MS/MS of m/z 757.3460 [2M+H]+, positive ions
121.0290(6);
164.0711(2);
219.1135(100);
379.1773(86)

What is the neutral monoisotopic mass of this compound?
378.1692
Top-ranked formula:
C21H22N4O3
Candidate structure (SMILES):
Cc1ccccc1-c1nnc(CN2CCN(C(=O)c3cccc(O)c3)CC2)o1
Which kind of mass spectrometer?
Bruker timsTOF Pro 2
Which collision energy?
20/40/60 eV combined
CCS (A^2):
272.4
